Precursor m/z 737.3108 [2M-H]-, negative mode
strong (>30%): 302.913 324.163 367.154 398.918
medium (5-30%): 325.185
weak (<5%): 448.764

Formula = C21H23NO5
Fragments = 324.163 C20H22NO3-
Smiles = c1c(C2(C(=O)NCc3ccc(C(=O)O)c(OC)c3)CC2)ccc(C)c1OC
Instrument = Bruker timsTOF Pro 2
Collision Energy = 40 eV
Ccs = 261.1
